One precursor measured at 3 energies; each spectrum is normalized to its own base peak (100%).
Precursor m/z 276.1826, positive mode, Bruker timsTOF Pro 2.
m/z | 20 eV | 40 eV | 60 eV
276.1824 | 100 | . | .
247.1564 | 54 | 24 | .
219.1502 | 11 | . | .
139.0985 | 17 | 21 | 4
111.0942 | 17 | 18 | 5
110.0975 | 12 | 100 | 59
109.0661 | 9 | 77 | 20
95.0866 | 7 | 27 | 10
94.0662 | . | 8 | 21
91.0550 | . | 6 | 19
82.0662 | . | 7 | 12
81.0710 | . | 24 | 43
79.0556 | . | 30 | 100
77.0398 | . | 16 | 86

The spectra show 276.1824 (C14H22N5O+) as the strongest signal at low energy, with 79.0556 (C6H7+) taking its place at high energy.
So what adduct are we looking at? [M+H]+. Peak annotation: 247.1564 C13H19N4O+; 139.0985 C6H11N4+; 111.0942 C6H11N2+; 110.0975 C7H12N+; 109.0661 C7H9O+; 95.0866 C7H11+; 94.0662 C6H8N+; 91.0550 C7H7+. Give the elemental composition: C14H21N5O. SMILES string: O=C(C1NCC12CCCC2)N1CCCn2nncc2C1.
